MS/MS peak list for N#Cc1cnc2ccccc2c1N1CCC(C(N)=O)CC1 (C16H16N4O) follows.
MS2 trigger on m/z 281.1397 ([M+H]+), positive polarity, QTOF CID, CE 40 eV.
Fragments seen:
m/z 67.055; 6% <C5H7+> / 69.070; 12% <C5H9+> / 95.050; 4% <C6H7O+> / 112.076; 43% <C6H10NO+> / 155.061; 8% <C10H7N2+> / 170.072; 100% <C10H8N3+> / 181.064; 11% / 182.072; 45% <C11H8N3+> / 196.088; 7% <C12H10N3+> / 208.087; 5% <C13H10N3+> / 219.091; 9% <C15H11N2+> / 220.088; 4% <C14H10N3+> / 236.118; 16% <C15H14N3+> / 246.102; 9% <C16H12N3+> / 264.113; 7% <C16H14N3O+> / 281.139; 34% <C16H17N4O+>
Collision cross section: 164.8
